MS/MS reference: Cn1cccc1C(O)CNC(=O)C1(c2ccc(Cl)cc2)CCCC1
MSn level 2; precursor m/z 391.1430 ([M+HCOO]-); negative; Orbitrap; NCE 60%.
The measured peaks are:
-----
41.9980   79 = CNO-
44.9976   1000
84.0083   22
141.0699   21
177.0466   80
-----
